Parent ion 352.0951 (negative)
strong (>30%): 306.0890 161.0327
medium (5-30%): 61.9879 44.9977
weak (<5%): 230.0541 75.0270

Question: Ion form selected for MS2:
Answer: [M+HCOO]-
Question: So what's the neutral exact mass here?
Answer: 307.0966
Question: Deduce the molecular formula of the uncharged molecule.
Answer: C12H16F3N3OS
Question: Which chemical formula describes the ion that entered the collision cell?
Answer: C13H17F3N3O3S-
Question: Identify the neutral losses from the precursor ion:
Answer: CH2O2 (formic acid from the adduct) to 306.0890
Question: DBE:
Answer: 5
Question: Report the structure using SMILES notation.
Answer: CC(C)SCCNC(=O)Nc1cc(C(F)(F)F)ccn1
Question: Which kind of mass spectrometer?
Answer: Orbitrap ID-X
Question: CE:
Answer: NCE 15
